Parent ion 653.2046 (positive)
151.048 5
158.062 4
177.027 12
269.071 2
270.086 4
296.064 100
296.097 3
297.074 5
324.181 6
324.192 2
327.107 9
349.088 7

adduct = [2M+H]+
neutral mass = 326.0991
formula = C14H13F3N4O2
fragments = 296.064 C13H9F3N3O2+; 177.027 C6H4F3N2O+
groups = amide; benzene ring; pyrazole; trifluoromethyl
smiles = CNC(=O)c1cccc(NC(=O)c2cnn(CC(F)(F)F)c2)c1
instrument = Bruker timsTOF Pro 2
collision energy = 60 eV
ccs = 238.4
